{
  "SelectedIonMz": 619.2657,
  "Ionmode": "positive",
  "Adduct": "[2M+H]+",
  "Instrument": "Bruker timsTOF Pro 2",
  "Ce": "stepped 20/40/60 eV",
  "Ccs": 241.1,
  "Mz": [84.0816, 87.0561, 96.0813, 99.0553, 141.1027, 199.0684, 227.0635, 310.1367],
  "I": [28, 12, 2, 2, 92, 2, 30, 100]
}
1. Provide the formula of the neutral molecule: C15H17F2N3O2
2. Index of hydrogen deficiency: 8
3. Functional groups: lactam, urea, benzene ring, aryl fluoride
4. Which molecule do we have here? 3-(cyclopropylmethyl)-N-[(2,5-difluorophenyl)methyl]-4-oxoimidazolidine-1-carboxamide
5. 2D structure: Fc1ccc(F)cc1CNC(=O)N1CC(=O)N(CC2CC2)C1
